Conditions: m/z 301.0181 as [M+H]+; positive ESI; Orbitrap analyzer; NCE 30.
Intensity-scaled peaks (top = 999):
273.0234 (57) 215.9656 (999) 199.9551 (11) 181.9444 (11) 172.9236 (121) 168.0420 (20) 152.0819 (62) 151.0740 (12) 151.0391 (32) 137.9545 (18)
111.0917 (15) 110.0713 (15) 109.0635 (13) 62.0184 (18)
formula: C11H13BrN2O3
groups: amide, lactam, piperazine, furan, aryl bromide
smiles: CCC1C(=O)NCCN1C(=O)c1ccc(Br)o1
name: 4-[(5-bromofuran-2-yl)carbonyl]-3-ethylpiperazin-2-one
